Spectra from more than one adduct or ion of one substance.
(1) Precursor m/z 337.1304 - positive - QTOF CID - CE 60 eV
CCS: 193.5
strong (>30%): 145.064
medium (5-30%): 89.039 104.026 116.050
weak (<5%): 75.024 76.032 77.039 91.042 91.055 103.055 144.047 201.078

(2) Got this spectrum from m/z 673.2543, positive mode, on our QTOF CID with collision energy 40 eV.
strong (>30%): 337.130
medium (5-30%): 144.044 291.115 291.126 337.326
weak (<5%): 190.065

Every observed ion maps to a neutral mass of 336.1231 from 337.1304 as [M+H]+, 336.1235 from 673.2543 as [2M+H]+.
Q: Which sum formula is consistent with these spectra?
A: C18H16N4O3
Q: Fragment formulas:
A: from the [M+H]+ precursor, 144.047 C9H6NO+, 116.050 C8H6N+, 89.039 C7H5+, 77.039 C6H5+, 76.032 C6H4+
Q: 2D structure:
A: O=C(NCC(C(=O)O)c1ccccc1)c1ccc(-n2ccnn2)cc1
